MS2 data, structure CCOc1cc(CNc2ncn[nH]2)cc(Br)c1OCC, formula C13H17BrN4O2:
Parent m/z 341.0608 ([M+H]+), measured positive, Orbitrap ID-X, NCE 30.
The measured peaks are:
97.0507(7) C3H5N4+;200.9545(25);228.9859(100) C9H10BrO2+;257.0172(32) C11H14BrO2+
